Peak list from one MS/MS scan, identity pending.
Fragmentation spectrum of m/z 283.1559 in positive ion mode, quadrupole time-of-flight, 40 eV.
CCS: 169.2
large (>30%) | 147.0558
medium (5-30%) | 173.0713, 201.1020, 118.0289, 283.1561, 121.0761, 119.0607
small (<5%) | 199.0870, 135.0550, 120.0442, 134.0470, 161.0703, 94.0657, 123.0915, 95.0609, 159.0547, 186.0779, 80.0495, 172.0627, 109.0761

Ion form [M+H]+; neutral M computed as 283.1559 - 1.0073 = 282.1486.
Candidates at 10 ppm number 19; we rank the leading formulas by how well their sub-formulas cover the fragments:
C16H18N4O +2.0 ppm, 98%
C13H19FN4O2 -2.1 ppm, 74%
C14H23N2O2P -3.9 ppm, 74%
Result: C16H18N4O explains the most MS/MS signal at +2.0 ppm, RDBE 10.
Fragment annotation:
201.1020 C12H13N2O+, loss of C4H6N2
173.0713 C10H9N2O+, loss of C6H10N2
147.0558 C8H7N2O+, loss of C8H12N2
121.0761 C7H9N2+, loss of C9H10N2O
118.0289 C7H4NO+, loss of C9H15N3
The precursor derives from 1-{furo[3,2-c]pyridin-4-yl}-4-(3-methyl-1H-pyrazol-4-yl)piperidine (C16H18N4O), SMILES Cc1n[nH]cc1C1CCN(c2nccc3occc23)CC1.
